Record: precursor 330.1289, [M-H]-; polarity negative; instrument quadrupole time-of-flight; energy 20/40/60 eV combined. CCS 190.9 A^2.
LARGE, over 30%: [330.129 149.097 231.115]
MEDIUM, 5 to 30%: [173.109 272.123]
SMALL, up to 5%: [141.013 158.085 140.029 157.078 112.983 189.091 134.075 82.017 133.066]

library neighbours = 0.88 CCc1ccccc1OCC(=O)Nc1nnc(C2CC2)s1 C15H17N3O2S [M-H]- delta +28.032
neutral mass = 331.1354
candidate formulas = C12H24F3N3S2 (-0.6 ppm), C17H21N3O2S (+2.2 ppm), C11H24Cl2FN5O (+6.0 ppm), C17H18FN3O3 (+8.9 ppm); 54 CHNOPSFCl formulas within 10 ppm
formula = C17H21N3O2S
smiles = Cc1ccc(C(C)C)c(OCC(=O)Nc2nnc(C3CC3)s2)c1
